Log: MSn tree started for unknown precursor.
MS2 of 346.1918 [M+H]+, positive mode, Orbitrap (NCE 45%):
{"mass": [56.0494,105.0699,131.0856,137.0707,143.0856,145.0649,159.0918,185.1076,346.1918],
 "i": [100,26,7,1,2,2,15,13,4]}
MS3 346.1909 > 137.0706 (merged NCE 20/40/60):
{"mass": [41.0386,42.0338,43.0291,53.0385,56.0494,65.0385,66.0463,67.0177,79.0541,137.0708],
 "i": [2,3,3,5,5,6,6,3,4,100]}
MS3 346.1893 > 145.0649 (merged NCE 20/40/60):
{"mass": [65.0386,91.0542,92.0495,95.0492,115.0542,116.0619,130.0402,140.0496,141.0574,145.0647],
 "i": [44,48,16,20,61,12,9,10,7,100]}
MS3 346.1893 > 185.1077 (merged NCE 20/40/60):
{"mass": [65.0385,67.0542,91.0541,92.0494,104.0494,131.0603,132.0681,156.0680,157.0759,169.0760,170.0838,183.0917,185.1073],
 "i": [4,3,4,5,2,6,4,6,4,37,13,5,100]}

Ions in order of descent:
C22H24N3O+ -(C12H15N3)-> C10H9O+
C22H24N3O+ -(C10H11NO)-> C12H13N2+
Molecular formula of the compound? C22H23N3O. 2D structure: Cc1cccc(CC(=O)N2CC(n3c(C4CC4)nc4ccccc43)C2)c1.
